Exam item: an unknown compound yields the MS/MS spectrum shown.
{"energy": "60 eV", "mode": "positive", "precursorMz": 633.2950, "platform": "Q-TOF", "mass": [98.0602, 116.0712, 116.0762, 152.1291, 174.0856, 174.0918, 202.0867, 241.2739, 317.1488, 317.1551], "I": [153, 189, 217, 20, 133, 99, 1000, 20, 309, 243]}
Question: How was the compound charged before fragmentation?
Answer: [2M+H]+
Question: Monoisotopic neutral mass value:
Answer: 316.1423
Question: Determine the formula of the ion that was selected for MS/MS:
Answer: C34H41N4O8+
Question: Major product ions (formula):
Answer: 317.1488 C17H21N2O4+; 202.0867 C12H12NO2+; 116.0712 C5H10NO2+
Question: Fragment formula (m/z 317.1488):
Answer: C17H21N2O4+
Question: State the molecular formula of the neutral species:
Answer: C17H20N2O4
Question: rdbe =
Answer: 9
Question: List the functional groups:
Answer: carboxylic acid, amide, lactam, benzene ring, pyrrolidine
Question: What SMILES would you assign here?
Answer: Cc1ccc(N2CCC(C(=O)N3CCC(C(=O)O)C3)C2=O)cc1
Question: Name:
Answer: 1-[1-(4-methylphenyl)-2-oxopyrrolidine-3-carbonyl]pyrrolidine-3-carboxylic acid
